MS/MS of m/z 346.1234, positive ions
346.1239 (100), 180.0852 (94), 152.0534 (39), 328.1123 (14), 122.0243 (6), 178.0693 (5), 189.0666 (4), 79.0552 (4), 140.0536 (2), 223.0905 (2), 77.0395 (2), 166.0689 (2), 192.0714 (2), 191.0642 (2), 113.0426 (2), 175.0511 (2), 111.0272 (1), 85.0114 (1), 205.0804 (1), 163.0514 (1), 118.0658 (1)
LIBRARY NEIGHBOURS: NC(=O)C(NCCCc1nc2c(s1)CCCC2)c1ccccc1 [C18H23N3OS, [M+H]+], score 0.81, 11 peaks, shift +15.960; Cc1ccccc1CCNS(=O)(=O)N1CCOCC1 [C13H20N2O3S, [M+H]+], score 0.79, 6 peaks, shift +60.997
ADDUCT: [M+H]+
CANDIDATE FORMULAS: C22H16FNO2 (-1.1 ppm), C17H19N3O3S (+4.1 ppm), C9H18F3N7O2S (-9.7 ppm); 70 CHNOPSFCl formulas within 10 ppm
FORMULA: C17H19N3O3S
NEUTRAL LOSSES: H2O (water) to 328.1123
NAME: 6-{[3-(4,5,6,7-tetrahydro-1,3-benzothiazol-2-yl)propyl]carbamoyl}pyridine-3-carboxylic acid
SMILES: O=C(O)c1ccc(C(=O)NCCCc2nc3c(s2)CCCC3)nc1
INSTRUMENT: Bruker timsTOF Pro 2
COLLISION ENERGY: 20/40/60 eV combined
CCS: 185.7
